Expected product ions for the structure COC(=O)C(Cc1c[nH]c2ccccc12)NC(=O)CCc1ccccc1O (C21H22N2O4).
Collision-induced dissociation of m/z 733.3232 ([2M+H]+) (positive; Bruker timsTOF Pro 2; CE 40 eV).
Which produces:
[159.092,12%]
[187.086,10%]
[202.088,70%]
[219.113,100%]
[367.165,18%]
CCS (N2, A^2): 264.5
